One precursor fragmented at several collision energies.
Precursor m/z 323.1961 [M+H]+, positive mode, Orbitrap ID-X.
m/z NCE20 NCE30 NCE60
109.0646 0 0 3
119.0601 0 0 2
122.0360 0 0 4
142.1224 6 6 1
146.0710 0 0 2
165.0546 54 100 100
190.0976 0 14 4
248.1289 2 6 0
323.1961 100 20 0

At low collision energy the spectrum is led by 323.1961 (C17H27N2O4+); at high energy, 165.0546 (C9H9O3+) takes over.
- Exercise: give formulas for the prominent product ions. 165.0546 C9H9O3+
- MolecularFormula: C17H26N2O4
- Putative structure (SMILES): COCCN1CCC(NC(=O)c2ccc(OC)cc2OC)CC1
